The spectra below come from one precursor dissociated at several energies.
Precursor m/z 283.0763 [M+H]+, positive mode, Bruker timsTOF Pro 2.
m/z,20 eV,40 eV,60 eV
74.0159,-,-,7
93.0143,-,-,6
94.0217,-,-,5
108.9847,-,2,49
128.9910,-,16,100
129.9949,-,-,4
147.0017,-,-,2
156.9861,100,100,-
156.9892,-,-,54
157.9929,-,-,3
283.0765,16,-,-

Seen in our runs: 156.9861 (C7H3ClFO+) tops the low-energy scan, 128.9910 (C6H3ClF+) tops the high-energy scan.
1. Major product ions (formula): 156.9861 C7H3ClFO+; 128.9910 C6H3ClF+
2. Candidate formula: C12H12ClFN4O
3. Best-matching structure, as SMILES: CC(C)c1nnc(NC(=O)c2c(F)cccc2Cl)[nH]1
